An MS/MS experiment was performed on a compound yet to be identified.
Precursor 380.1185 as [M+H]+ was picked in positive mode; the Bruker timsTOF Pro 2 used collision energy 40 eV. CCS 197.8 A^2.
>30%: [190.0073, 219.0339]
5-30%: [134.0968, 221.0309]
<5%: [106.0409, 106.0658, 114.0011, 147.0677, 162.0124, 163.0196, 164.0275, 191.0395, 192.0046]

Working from [M+H]+: M = 380.1185 - 1.0073 = 379.1112 Da.
Within 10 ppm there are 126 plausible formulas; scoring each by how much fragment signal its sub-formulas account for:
C16H18FN5O3S -0.6 ppm, 100%
C14H20F2N3O5P +0.9 ppm, 100%
C19H17N5O2S +2.4 ppm, 100%
Tie-break: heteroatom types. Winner C19H17N5O2S (+2.4 ppm, RDBE 14); runner-up C16H18FN5O3S needs more element kinds.
How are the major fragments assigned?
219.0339 C9H7N4OS+, loss of C10H11NO
191.0395 C8H7N4S+, loss of C11H11NO2
190.0073 C8H4N3OS+, loss of C11H14N2O
164.0275 C7H6N3S+, loss of C12H12N2O2
162.0124 C7H4N3S+, loss of C12H14N2O2
134.0968 C9H12N+, loss of C10H6N4O2S
106.0658 C7H8N+, loss of C12H10N4O2S
Putative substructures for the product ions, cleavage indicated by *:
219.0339 *CNC(=O)c1cnc(-c2ncccn2)s1
190.0073 *C(=O)c1cnc(-c2ncccn2)s1
164.0275 *c1cnc(-c2ncccn2)s1
162.0124 *c1cnc(-c2ncccn2)s1
Structure: O=C(NCC(=O)N1CCCc2ccccc21)c1cnc(-c2ncccn2)s1 (C19H17N5O2S).
